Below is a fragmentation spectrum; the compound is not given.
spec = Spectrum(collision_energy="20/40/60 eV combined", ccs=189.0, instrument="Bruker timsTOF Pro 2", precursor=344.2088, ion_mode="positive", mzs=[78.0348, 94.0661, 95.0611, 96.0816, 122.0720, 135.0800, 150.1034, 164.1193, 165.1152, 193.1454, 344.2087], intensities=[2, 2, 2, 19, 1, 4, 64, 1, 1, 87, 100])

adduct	[M+H]+
neutral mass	343.2008
precursor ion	C18H26N5O2+
fragments	193.1454 C10H17N4+; 150.1034 C8H12N3+; 96.0816 C6H10N+
formula	C18H25N5O2
rdbe	9
groups	amide; methoxy; tertiary amine; benzene ring; piperidine
smiles	CCc1nc(C2CCN(CC(=O)Nc3ccc(OC)cc3)CC2)n[nH]1
name	2-[4-(5-ethyl-1H-1,2,4-triazol-3-yl)piperidin-1-yl]-N-(4-methoxyphenyl)acetamide
